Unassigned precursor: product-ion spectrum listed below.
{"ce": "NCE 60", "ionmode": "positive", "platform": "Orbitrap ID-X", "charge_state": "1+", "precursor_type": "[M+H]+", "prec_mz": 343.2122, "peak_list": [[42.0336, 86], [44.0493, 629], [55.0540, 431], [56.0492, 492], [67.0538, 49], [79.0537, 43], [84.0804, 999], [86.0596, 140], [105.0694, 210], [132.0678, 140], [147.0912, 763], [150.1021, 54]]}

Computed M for [M+H]+: 343.2122 - 1.0073 = 342.2049
How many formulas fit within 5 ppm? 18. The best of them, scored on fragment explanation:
C14H27ClN8 +0.6 ppm, 97%
C19H26N4O2 -1.9 ppm, 100%
C12H23FN10O +2.6 ppm, 100%
Parsimony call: C19H26N4O2 (-1.9 ppm, RDBE 9) beats C12H23FN10O, which covers the fragments equally but needs more heteroatom kinds.
Breaking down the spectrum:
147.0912 C9H11N2+, loss of C10H16N2O2
132.0678 C8H8N2+, loss of C11H19N2O2
86.0596 C4H8NO+, loss of C15H19N3O
84.0804 C5H10N+, loss of C14H17N3O2; tetrahydropyridinium (piperidine type)
56.0492 C3H6N+, loss of C16H21N3O2
55.0540 C4H7+, loss of C15H20N4O2
44.0493 C2H6N+, loss of C17H21N3O2
Possible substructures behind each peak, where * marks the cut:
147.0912 *n1c(CC)nc2ccccc21
132.0678 *Cc1nc2ccccc2n1*
86.0596 *C(C)NC(C)=O
84.0804 *C1CCN(*)CC1
Verdict: N1(C(=O)C(C)NC(C)=O)CCC(n2c(CC)nc3ccccc32)CC1 (formula C19H26N4O2).
